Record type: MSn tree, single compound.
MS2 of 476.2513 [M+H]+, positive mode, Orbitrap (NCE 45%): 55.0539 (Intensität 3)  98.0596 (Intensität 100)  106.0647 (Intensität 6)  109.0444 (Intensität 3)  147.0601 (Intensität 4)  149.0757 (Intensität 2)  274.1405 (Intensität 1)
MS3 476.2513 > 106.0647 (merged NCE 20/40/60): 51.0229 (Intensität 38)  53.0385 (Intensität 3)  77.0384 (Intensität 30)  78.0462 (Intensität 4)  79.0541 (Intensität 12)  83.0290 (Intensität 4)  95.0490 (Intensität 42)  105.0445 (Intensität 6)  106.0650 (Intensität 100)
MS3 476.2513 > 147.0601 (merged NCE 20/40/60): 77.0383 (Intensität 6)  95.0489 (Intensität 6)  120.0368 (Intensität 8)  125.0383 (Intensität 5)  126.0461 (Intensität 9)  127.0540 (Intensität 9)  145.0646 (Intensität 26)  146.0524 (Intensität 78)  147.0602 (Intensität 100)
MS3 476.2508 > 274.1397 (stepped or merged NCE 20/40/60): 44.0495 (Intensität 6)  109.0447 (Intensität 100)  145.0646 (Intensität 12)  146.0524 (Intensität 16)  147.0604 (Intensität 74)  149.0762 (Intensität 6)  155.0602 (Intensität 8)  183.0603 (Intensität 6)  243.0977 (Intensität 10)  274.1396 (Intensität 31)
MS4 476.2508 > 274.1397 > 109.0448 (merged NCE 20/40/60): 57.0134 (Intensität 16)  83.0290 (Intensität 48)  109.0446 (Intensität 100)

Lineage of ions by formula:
C29H32F2N3O+ -(C22H24F2N2O)-> C7H8N+
C29H32F2N3O+ -(C19H24FN3O)-> C10H8F+
C29H32F2N3O+ -(C12H14N2O)-> C17H18F2N+ -(C10H12FN)-> C7H6F+
formula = C29H31F2N3O
name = Fluspirilene
smiles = O=C1NCN(c2ccccc2)C12CCN(CCCC(c1ccc(F)cc1)c1ccc(F)cc1)CC2
